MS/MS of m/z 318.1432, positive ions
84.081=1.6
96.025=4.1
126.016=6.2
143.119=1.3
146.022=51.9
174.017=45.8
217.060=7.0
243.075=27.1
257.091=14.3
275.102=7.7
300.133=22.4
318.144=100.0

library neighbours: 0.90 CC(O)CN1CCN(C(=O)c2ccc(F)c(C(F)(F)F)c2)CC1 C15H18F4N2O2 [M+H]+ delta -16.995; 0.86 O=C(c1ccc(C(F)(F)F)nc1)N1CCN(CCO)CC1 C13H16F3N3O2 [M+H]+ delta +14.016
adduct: [M+H]+
neutral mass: 317.1351
formula: C14H18F3N3O2
smiles: CC(O)CN1CCN(C(=O)c2ccc(C(F)(F)F)nc2)CC1
instrument: Bruker timsTOF Pro 2
collision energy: 20/40/60 eV combined
ccs: 177.8
